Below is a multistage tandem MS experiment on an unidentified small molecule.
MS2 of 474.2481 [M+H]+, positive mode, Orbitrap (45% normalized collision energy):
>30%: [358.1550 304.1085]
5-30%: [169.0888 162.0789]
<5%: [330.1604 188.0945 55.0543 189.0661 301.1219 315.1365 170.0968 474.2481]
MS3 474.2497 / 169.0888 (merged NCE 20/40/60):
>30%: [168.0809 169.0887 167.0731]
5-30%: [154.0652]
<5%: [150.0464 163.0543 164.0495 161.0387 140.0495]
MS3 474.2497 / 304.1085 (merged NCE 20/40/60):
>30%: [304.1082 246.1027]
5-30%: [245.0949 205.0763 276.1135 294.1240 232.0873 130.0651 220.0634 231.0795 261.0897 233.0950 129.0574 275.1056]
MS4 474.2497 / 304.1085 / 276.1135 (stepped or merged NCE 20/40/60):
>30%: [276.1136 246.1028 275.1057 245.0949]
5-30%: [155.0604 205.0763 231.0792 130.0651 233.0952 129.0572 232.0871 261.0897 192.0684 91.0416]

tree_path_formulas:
C27H32N5O3+, minus C15H21N4O3 gives C12H11N+
C27H32N5O3+, minus C9H18N2O gives C18H14N3O2+, minus CO gives C17H14N3O+
Anyone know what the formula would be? C27H31N5O3. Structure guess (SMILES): COc1cc(C(=O)N2CCC(O)C(N)C2)cc2nc(-c3cc4ccccc4n3CC3CC3)n(C)c12.
